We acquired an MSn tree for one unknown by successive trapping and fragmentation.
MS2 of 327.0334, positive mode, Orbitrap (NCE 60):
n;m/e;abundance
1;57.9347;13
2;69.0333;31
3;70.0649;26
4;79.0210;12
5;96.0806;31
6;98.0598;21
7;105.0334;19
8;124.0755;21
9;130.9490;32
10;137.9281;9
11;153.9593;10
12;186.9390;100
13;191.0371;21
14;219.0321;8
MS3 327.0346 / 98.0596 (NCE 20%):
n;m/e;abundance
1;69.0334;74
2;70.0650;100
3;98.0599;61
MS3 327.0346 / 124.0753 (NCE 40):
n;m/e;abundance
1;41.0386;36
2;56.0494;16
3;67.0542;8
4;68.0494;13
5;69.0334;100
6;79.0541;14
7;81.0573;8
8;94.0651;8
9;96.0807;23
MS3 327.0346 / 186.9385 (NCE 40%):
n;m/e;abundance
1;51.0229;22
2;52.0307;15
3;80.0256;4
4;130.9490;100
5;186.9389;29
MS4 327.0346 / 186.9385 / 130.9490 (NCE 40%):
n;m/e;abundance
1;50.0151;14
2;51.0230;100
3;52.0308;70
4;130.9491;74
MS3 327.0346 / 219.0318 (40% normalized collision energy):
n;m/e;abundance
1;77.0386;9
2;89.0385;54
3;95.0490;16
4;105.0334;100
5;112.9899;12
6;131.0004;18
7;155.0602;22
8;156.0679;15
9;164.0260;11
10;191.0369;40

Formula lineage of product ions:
C13H16BrN2O3+, minus C8H8BrNO2 gives C5H8NO+
C13H16BrN2O3+, minus C6H6BrNO2 gives C7H10NO+
C13H16BrN2O3+, minus C7H12N2O gives C6H4BrO2+, minus C2O2 gives C4H4Br+
Q: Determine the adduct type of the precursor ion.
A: [M+H-H2O]+
Q: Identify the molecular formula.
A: C13H17BrN2O4
Q: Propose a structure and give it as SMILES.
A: Cc1cc(C(=O)NCC(O)CN2CCCC2=O)oc1Br
